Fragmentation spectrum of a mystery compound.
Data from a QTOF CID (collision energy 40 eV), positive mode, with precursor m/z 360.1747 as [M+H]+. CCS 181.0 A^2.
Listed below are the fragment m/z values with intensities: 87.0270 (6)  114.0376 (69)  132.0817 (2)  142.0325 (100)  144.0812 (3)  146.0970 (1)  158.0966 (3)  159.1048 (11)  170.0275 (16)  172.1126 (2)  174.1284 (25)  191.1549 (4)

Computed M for [M+H]+: 360.1747 - 1.0073 = 359.1674
65 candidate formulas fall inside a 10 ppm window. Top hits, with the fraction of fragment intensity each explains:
C16H26FN3O3S -1.3 ppm, 97%
C19H25N3O2S +1.9 ppm, 97%
C17H30NO3PS -2.7 ppm, 95%
Equal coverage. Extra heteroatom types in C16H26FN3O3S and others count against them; C19H25N3O2S stands (+1.9 ppm, RDBE 9).
Explained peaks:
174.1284 C12H16N+, loss of C7H10N2O2S
170.0275 C7H8NO2S+, loss of C12H18N2
159.1048 C11H13N+, loss of C8H13N2O2S
142.0325 C6H8NOS+, loss of C13H18N2O
114.0376 C5H8NS+, loss of C14H18N2O2
Substructure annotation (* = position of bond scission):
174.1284 *CCCC(*)c1cccc(N(C)C)c1
170.0275 *C(=O)Cn1c(C)c(C)sc1=O
159.1048 *CCC(*)c1cccc(N(C)C)c1
142.0325 *Cn1c(C)c(C)sc1=O
Verdict: Cc1sc(=O)n(CC(=O)N2CCCC2c2cccc(N(C)C)c2)c1C (formula C19H25N3O2S).
